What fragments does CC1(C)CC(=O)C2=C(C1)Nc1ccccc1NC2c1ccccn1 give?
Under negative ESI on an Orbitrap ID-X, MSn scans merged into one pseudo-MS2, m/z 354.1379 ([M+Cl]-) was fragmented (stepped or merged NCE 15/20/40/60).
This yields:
78.0346 5 C5H4N-
92.0502 5 C6H6N-
102.0346 3 C7H4N-
117.0455 3 C7H5N2-
118.0658 2 C8H8N-
130.0532 5 C8H6N2-
131.0609 68 C8H7N2-
171.0921 3 C11H11N2-
211.0869 2 C13H11N2O-
220.0871 2 C14H10N3-
221.1072 17 C15H13N2-
244.0870 12 C16H10N3-
285.1259 3 C19H15N3-
300.1492 74 C20H18N3-
318.1597 100 C20H20N3O-
